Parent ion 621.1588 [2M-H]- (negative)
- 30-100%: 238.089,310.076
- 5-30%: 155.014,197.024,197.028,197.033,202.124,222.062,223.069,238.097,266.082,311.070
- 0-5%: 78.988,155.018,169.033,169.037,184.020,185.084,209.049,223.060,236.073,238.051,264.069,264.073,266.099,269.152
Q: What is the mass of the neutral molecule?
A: 311.0827
Q: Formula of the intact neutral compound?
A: C14H17NO5S
Q: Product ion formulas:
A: 310.076 C14H16NO5S-, 264.069 C13H14NO3S-
Q: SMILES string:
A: CC(C(=O)O)N(C(=O)c1ccc(S(C)(=O)=O)cc1)C1CC1
Q: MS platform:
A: Bruker timsTOF Pro 2
Q: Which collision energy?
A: 40 eV
Q: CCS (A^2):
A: 236.0
